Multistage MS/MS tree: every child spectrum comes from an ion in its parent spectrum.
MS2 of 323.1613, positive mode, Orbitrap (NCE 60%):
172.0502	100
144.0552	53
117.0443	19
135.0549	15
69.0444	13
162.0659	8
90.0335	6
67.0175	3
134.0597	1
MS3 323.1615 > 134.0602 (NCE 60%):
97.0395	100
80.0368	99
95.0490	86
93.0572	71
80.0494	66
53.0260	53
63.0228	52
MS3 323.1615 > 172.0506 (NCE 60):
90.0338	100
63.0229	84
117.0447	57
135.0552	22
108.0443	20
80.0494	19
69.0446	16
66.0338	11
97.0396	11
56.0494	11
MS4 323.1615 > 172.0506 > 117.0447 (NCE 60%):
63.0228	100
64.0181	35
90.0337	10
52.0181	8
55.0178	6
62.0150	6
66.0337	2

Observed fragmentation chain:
C17H19N6O+ -(C8H13N3)-> C9H6N3O+ -(C2HNO)-> C7H5N2+
1. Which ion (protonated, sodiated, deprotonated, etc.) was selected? [M+H]+
2. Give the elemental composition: C17H18N6O
3. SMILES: O=C(c1ccc(-n2cccn2)nc1)N1CCCC(c2ccn[nH]2)C1
